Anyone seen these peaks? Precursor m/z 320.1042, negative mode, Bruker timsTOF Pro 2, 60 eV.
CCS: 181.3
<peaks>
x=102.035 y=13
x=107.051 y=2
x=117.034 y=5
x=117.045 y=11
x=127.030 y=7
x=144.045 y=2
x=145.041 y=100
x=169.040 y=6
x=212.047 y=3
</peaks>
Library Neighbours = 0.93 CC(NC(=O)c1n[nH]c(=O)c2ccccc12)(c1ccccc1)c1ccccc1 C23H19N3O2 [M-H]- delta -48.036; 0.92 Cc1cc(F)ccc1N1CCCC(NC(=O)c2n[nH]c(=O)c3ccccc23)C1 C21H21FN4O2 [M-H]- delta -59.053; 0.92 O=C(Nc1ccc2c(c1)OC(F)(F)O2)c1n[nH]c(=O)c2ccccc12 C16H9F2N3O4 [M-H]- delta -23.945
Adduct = [M-H]-
Neutral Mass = 321.1113
Formula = C18H15N3O3
Fragments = 212.047 C11H6N3O2-; 145.041 C8H5N2O-; 127.030 C8H3N2-; 117.045 C7H5N2-; 117.034 C8H5O-
Groups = amide; benzene ring
Smiles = O=C(NC1COc2ccccc2C1)c1n[nH]c(=O)c2ccccc12
